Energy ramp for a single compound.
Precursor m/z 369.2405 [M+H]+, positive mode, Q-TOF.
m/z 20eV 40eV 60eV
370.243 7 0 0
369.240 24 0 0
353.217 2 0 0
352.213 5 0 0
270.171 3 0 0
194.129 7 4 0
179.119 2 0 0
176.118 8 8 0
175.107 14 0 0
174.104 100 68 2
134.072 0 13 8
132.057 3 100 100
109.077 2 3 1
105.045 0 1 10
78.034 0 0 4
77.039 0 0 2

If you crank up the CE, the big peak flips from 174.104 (C10H12N3+) to 132.057 (C7H6N3+).
formula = C20H28N6O
name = (2R,3S)-2-(1-ethyl-1H-pyrazol-4-yl)-N-{[1-(propan-2-yl)-1H-pyrazolo[3,4-b]pyridin-5-yl]methyl}oxan-3-amine
smiles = CCn1cc(C2OCCCC2NCc2cnc3c(cnn3C(C)C)c2)cn1
